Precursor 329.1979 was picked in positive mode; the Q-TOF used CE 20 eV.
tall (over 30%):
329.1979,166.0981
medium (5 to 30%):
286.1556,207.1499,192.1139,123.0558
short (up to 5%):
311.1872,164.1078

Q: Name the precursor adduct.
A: [M+H]+
Q: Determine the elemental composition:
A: C18H24N4O2
Q: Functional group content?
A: amide; aniline nitrogen; benzene ring; piperazine; imidazole
Q: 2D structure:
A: CCOc1ccccc1N1CCN(C(=O)c2c[nH]c(CC)n2)CC1
